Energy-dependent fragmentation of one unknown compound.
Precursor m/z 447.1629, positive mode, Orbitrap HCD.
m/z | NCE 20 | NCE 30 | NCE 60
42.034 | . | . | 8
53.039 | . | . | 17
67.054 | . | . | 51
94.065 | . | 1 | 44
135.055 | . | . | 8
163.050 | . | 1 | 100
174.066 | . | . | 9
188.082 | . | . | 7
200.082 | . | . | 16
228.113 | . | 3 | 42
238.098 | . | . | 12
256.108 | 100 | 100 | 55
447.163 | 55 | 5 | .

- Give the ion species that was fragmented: [M+H]+
- Which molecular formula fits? C22H21F3N4O3
- SMILES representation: COc1ccc(C(F)(F)F)cc1NC(=O)C1CCCN(c2ccc(-c3ccco3)nn2)C1
